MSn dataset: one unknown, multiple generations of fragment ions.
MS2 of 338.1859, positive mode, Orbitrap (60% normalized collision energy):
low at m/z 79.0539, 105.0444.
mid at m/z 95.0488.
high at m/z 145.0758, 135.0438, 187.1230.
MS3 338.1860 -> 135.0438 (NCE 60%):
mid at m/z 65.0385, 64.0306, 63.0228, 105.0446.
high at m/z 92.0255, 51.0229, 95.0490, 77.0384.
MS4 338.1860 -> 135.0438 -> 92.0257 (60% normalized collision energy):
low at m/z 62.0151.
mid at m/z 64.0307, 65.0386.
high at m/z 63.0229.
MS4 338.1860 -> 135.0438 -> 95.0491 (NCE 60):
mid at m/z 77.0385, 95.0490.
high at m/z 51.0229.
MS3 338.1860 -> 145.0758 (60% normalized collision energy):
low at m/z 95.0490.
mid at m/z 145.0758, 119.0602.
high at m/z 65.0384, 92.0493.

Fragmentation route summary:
C20H24N3O2+ -(C12H17N3)-> C8H7O2+ -(C2H3O)-> C6H4O+
C20H24N3O2+ -(C12H17N3)-> C8H7O2+ -(C2O)-> C6H7O+
C20H24N3O2+ -(C11H15NO2)-> C9H9N2+
1. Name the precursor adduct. [M+H]+
2. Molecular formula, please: C20H23N3O2
3. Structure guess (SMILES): CCCn1c(CCNC(=O)c2ccccc2OC)nc2ccccc21
